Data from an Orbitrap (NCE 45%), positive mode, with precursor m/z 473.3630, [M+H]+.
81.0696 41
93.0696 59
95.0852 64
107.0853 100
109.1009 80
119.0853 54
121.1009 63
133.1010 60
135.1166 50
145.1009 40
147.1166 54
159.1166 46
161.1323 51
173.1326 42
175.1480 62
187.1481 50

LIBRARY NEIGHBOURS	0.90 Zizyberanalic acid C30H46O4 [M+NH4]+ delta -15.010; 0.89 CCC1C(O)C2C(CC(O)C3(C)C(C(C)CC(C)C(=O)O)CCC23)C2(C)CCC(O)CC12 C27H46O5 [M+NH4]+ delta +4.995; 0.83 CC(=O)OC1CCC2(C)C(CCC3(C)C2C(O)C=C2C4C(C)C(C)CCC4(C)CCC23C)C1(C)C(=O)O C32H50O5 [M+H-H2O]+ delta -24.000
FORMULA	C30H48O4
FRAGMENTS	175.1480 C13H19+; 147.1166 C11H15+; 133.1010 C10H13+; 121.1009 C9H13+; 109.1009 C8H13+; 107.0853 C8H11+; 95.0852 C7H11+; 93.0696 C7H9+
SMILES	CC(C(O)C=CC(C)(C)O)C1CCC2(C)C3C(=O)C=C4C(CCC(O)C4(C)C)C3(C)CCC12C
